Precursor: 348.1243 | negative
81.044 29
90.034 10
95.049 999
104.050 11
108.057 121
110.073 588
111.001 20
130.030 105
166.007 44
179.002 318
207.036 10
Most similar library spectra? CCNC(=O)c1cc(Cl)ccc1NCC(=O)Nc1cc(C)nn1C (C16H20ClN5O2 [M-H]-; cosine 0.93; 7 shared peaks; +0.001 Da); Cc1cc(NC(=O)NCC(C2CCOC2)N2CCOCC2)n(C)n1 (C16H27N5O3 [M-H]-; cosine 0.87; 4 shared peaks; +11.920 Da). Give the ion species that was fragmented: [M-H]-. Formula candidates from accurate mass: C16H20ClN5O2 (+2.9 ppm), C11H21Cl2N9 (+5.4 ppm), C12H18F3N7S (+5.5 ppm), C18H23NO4S (-9.2 ppm), C12H22F3NO7 (-9.3 ppm); 74 CHNOPSFCl formulas within 10 ppm. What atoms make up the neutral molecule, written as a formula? C16H20ClN5O2. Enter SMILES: c1cc(C(=O)NCC)c(NCC(=O)Nc2cc(C)nn2C)cc1Cl. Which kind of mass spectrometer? Bruker timsTOF Pro 2. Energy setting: 60 eV. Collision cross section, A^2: 185.9.
